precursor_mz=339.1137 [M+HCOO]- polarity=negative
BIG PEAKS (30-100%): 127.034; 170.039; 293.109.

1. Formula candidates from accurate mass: C13H24ClO3P (+1.1 ppm), C13H18N4O2S (+1.5 ppm), C10H17ClF2N6 (-5.5 ppm), C9H18N4O7 (-7.0 ppm), C13H15FN4O3 (+9.1 ppm); 32 CHNOPSFCl formulas within 10 ppm
2. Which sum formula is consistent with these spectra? C13H18N4O2S
3. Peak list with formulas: 293.109 C13H17N4O2S-; 170.039 C6H8N3OS-; 127.034 C5H7N2S-
4. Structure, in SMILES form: n1csc(CNC(=O)NC(C)c2c(C)noc2C)c1C
5. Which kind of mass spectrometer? Bruker timsTOF Pro 2
6. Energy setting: stepped 20/40 eV
7. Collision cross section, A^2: 179.0
